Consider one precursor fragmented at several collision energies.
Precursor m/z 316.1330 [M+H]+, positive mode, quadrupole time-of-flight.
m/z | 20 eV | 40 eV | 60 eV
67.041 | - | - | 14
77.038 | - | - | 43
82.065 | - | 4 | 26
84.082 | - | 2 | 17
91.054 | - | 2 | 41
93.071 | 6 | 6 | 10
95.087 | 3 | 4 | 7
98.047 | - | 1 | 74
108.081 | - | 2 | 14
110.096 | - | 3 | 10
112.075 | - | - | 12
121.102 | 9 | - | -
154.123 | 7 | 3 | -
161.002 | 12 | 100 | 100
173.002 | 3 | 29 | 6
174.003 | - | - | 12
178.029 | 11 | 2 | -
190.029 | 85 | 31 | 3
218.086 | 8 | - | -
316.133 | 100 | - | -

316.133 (C13H22N3O4S+) is most intense at low collision energy but is overtaken by 161.002 (C4H5N2O3S+) at high collision energy.
1. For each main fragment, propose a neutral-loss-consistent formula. 173.002 C5H5N2O3S+, 161.002 C4H5N2O3S+, 112.075 C6H10NO+, 110.096 C7H12N+, 108.081 C7H10N+, 98.047 C4H6N2O+, 93.071 C7H9+, 91.054 C7H7+
2. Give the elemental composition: C13H21N3O4S
3. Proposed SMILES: Cc1onc(N)c1S(=O)(=O)N1CCC(C2CCCO2)CC1
4. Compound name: 5-methyl-4-{[4-(oxolan-2-yl)piperidin-1-yl]sulfonyl}-1,2-oxazol-3-amine
